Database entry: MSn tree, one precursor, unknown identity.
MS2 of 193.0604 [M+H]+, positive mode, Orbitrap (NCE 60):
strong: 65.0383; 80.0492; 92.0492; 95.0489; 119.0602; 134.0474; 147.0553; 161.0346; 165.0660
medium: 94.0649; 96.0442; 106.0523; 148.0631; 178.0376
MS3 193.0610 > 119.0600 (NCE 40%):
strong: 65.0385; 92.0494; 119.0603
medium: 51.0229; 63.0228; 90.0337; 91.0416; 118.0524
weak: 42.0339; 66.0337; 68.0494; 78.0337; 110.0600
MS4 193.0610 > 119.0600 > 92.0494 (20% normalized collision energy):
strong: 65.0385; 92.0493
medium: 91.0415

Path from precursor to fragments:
C9H9N2O3+ -(C2H2O3)-> C7H7N2+ -(CHN)-> C6H6N+
FORMULA: C9H8N2O3
SMILES: Cn1ncc2c(O)cc(C(=O)O)cc21
